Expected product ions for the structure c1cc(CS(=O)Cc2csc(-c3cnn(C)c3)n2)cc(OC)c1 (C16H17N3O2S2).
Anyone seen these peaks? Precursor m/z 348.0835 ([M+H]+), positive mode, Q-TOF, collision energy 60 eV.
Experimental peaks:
70.9956 / 240
72.0030 / 50
77.0392 / 41 = C6H5+
91.0549 / 129 = C7H7+
106.0416 / 28
108.0560 / 1000
121.0651 / 122 = C8H9O+
137.0163 / 28
138.0232 / 67
164.0283 / 118 = C7H6N3S+
178.0439 / 48 = C8H8N3S+
179.0514 / 496
